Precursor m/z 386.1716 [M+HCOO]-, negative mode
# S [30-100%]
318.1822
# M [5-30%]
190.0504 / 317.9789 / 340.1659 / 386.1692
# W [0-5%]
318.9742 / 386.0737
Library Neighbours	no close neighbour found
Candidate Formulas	C16H27ClF3NO (+0.2 ppm), C14H24ClN7O (+0.9 ppm), C19H23N3O3 (-1.6 ppm), C11H25ClFN7O2 (-2.4 ppm), C13H29Cl2N5O (-4.5 ppm); 21 CHNOPSFCl formulas within 5 ppm
Formula	C19H23N3O3
Precursor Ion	C20H24N3O5-
Fragments	340.1659 C19H22N3O3-, 190.0504 C10H8NO3-
Neutral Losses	CH2O2 (formic acid from the adduct) to 340.1659
Name	1,2-dimethyl-3-(2-oxo-2-(4-phenylpiperazin-1-yl)ethoxy)pyridin-4(1H)-one
Smiles	Cc1c(OCC(=O)N2CCN(c3ccccc3)CC2)c(=O)ccn1C
Instrument	Orbitrap ID-X
Collision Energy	NCE 20%
